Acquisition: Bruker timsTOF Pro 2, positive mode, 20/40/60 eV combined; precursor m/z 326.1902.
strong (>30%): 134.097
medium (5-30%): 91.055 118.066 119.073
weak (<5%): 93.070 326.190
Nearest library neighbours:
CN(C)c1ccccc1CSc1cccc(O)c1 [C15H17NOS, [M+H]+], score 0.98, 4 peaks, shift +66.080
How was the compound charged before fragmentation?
[M+H]+
What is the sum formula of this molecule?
C16H27N3O2S
Which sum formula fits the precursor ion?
C16H28N3O2S+
Determine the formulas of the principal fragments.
134.097 C9H12N+, 119.073 C8H9N+, 118.066 C8H8N+, 91.055 C7H7+
Exam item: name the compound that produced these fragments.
N-(1-{[2-(dimethylamino)phenyl]methyl}piperidin-4-yl)-N-methylmethanesulfonamide
Top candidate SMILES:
CN(C)c1ccccc1CN1CCC(N(C)S(C)(=O)=O)CC1
